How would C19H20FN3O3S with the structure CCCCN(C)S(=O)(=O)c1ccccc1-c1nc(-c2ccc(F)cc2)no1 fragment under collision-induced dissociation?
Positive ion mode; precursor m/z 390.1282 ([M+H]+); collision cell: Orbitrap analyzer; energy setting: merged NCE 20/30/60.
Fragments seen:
198.022:100 303.024:39 135.035:34 134.060:27 390.128:13 121.028:8 57.070:5 83.029:5 254.085:3 106.065:3 105.033:3 91.054:2 168.995:2 79.054:2
